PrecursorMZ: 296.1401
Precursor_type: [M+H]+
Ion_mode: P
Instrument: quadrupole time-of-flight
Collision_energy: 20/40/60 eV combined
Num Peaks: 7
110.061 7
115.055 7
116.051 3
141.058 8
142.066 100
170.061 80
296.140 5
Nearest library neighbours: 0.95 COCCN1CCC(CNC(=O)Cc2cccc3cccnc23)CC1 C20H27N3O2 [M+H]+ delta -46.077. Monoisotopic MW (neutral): 295.1321. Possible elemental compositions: C12H20F3N3S (-0.6 ppm), C17H17N3O2 (+2.5 ppm), C13H23ClFNO3 (-7.5 ppm); 23 CHNOPSFCl formulas within 10 ppm. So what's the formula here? C17H17N3O2. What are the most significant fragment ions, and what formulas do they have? 170.061 C11H8NO+, 142.066 C10H8N+, 141.058 C10H7N+, 110.061 C6H8NO+. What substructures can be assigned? amide, benzene ring, pyridine. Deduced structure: c1ccc2cccnc2c1CC(=O)NCc1c(C)noc1C.
